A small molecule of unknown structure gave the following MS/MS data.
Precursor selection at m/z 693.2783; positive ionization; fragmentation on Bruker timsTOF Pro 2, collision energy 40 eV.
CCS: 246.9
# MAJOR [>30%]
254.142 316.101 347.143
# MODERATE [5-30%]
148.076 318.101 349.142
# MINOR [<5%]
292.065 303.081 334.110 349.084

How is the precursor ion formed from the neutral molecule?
[2M+H]+
Based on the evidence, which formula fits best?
C18H22N2O3S
Propose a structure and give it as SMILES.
CCS(=O)(=O)c1ccc(N(C)Cc2ccc(C(=O)NC)cc2)cc1
